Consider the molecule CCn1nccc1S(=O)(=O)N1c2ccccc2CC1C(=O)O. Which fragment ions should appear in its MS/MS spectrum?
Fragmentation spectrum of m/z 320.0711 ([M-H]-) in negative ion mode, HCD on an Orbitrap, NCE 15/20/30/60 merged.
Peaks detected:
mz,intensity
67.030,68
68.050,10
95.061,3
159.024,100
320.072,11
